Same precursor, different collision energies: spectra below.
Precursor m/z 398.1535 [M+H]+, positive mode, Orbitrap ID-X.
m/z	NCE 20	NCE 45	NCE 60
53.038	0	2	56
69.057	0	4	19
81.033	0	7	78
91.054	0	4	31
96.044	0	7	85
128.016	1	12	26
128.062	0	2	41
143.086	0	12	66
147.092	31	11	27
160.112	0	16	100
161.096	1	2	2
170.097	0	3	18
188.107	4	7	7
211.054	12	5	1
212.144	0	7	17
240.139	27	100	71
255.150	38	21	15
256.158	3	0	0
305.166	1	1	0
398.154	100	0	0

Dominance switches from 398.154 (C21H24N3O3S+) to 160.112 (C11H14N+) across the collision energy range.
formula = C21H23N3O3S
smiles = CC(C)c1oc(C2CCCN2S(=O)(=O)c2ccccn2)nc1-c1ccccc1
